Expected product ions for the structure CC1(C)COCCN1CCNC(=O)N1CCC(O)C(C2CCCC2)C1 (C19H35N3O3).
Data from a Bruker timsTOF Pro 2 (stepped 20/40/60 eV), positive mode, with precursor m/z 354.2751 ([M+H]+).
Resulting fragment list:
79.0549: 0.02
81.0705: 0.02
93.0707: 0.02
99.0559: 0.10
113.0715: 0.20
125.0715: 0.02
170.1545: 0.07
185.1289: 0.39
221.1653: 0.12
239.1759: 0.97
354.2760: 1.00
Ion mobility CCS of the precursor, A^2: 188.7
